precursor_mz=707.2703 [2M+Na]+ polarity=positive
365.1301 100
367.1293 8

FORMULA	C19H22N2O2S
RDBE	10
INSTRUMENT	Bruker timsTOF Pro 2
COLLISION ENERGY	20 eV
CCS	254.7
